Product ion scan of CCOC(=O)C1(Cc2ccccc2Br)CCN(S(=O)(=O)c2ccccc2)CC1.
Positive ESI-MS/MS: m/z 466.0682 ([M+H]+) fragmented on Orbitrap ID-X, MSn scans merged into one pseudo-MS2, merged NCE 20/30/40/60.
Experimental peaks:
51.0229; 16 [C4H3+]
77.0384; 43 [C6H5+]
95.0489; 53 [C6H7O+]
141.0003; 39 [C6H5O2S+]
141.0699; 26 [C11H9+]
156.0931; 23 [C12H12+]
168.9644; 14 [C7H6Br+]
170.0267; 45 [C7H8NO2S+]
172.1120; 9
218.1175; 14
235.0115; 20 [C12H12Br+]
246.1488; 27 [C15H20NO2+]
250.0224; 11 [C12H13BrN+]
392.0308; 100 [C18H19BrNO2S+]
466.0678; 31 [C21H25BrNO4S+]
